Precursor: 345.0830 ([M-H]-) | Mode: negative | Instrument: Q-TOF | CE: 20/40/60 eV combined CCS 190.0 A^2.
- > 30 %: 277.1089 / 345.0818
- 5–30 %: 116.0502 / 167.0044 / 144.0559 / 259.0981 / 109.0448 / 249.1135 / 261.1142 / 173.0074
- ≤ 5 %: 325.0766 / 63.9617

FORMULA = C16H15FN4O2S
NEUTRAL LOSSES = FH (hydrogen fluoride) to 325.0766
SMILES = C(NS(=O)(=O)Cc1ccccc1F)c1ccc(-n2cccn2)nc1
NAME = 1-(2-fluorophenyl)-N-{[6-(1H-pyrazol-1-yl)pyridin-3-yl]methyl}methanesulfonamide
